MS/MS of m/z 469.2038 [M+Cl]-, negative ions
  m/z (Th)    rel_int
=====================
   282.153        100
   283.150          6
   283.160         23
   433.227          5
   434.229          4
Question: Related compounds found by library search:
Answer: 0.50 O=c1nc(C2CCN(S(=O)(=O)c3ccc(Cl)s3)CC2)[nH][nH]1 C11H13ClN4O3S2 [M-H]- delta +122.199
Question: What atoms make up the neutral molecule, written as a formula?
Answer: C22H34N4O3S
Question: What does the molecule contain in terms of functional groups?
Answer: sulfonamide; benzene ring
Question: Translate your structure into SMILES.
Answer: CC(C)c1cc(C(C)C)c(S(=O)(=O)NCc2nnc(C3CCOC3)[nH]2)c(C(C)C)c1
Question: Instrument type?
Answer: Bruker timsTOF Pro 2
Question: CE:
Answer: 40 eV
Question: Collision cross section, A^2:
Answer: 207.5
